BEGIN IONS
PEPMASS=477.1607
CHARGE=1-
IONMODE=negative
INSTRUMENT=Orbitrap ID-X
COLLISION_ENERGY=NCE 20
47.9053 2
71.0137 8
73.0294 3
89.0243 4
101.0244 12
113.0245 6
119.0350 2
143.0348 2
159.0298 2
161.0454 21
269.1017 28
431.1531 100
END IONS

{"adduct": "[M+HCOO]-", "formula": "C19H28O11", "fragments": "269.1017 C13H17O6-; 161.0454 C6H9O5-; 113.0245 C5H5O3-; 101.0244 C4H5O3-; 71.0137 C3H3O2-", "diagnostic_ions": "113.0245 = hexuronic-acid or hexose ring fragment", "class": "Organic oxygen compounds > Organooxygen compounds > Carbohydrates and carbohydrate conjugates", "groups": "alcohol; glycoside; benzene ring", "smiles": "OCC1OC(OCC2OC(OCc3ccccc3)C(O)C(O)C2O)C(O)C(O)C1O", "name": "Benzyl gentiobioside", "main_genus": "Prunus"}
